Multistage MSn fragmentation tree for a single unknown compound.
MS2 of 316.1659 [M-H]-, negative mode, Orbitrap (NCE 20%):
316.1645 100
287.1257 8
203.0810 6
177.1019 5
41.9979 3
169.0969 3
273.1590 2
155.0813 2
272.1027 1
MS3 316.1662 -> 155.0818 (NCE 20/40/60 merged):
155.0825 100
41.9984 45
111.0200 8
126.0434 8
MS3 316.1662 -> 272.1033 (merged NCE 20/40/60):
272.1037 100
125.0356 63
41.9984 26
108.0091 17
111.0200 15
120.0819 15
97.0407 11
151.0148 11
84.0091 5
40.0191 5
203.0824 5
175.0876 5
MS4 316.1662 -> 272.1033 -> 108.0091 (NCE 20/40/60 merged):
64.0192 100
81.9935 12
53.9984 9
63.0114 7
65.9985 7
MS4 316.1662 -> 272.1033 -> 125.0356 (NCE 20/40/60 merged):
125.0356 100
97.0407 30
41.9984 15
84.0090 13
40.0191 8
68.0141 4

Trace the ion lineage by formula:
C17H22N3O3- -(C10H11NO)-> C7H11N2O2-
C17H22N3O3- -(C3H8)-> C14H14N3O3- -(C9H12N2O)-> C5H2NO2-
C17H22N3O3- -(C3H8)-> C14H14N3O3- -(C9H9NO)-> C5H5N2O2-
formula	C17H23N3O3
smiles	CCC1(CC)NC(=O)N(CC(=O)Nc2cc(C)cc(C)c2)C1=O
